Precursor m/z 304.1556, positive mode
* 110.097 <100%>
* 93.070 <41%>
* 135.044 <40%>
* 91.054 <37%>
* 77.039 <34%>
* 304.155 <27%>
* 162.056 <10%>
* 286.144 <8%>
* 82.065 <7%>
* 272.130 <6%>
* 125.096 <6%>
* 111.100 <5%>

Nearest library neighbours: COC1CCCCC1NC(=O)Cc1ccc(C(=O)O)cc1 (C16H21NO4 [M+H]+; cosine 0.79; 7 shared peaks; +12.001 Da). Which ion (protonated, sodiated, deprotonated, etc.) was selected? [M+H]+. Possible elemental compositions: C17H21NO4 (+4.2 ppm), C18H22FNS (+8.7 ppm), C10H18FN7O3 (+9.3 ppm); 24 CHNOPSFCl formulas within 10 ppm. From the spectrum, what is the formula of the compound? C17H21NO4. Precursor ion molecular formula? C17H22NO4+. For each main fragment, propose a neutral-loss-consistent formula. 135.044 C8H7O2+, 110.097 C7H12N+, 93.070 C7H9+, 91.054 C7H7+, 77.039 C6H5+. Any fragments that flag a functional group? 91.054 = benzyl/tropylium, 77.039 = phenyl. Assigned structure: COC1CC(NC(=O)Cc2cccc(C(=O)O)c2)C12CCC2. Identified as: 3-[({3-methoxyspiro[3.3]heptan-1-yl}carbamoyl)methyl]benzoic acid. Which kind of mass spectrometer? Bruker timsTOF Pro 2. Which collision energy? 20/40/60 eV combined. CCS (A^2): 175.4.
